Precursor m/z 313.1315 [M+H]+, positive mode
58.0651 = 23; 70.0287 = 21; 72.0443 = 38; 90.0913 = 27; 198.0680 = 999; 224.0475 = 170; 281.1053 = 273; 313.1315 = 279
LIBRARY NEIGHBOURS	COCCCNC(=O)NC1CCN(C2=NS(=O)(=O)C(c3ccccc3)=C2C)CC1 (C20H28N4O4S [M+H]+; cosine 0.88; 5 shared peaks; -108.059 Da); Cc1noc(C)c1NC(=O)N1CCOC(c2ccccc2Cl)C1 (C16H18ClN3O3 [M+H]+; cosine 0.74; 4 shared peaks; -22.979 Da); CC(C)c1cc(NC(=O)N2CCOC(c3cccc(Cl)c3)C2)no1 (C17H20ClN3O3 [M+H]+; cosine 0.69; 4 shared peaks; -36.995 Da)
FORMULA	C15H21ClN2O3
FRAGMENTS	281.1053 C14H18ClN2O2+, 224.0475 C11H11ClNO2+, 198.0680 C10H13ClNO+, 72.0443 C3H6NO+
SMILES	COCC(C)NC(=O)N1CCOC(c2ccc(Cl)cc2)C1
INSTRUMENT	Orbitrap ID-X
COLLISION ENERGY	NCE 20%
